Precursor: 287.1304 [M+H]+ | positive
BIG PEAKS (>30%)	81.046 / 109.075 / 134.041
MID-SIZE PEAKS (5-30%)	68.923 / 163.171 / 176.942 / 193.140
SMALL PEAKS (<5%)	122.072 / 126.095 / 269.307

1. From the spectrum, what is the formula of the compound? C15H15FN4O
2. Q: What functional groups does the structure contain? secondary amine; nitrile; benzene ring; pyrazole; aryl fluoride
3. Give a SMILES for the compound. c1cc(F)c(CNC2CCOC2c2ccn[nH]2)cc1C#N
4. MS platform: Bruker timsTOF Pro 2
5. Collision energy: 40 eV
6. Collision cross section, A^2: 185.5
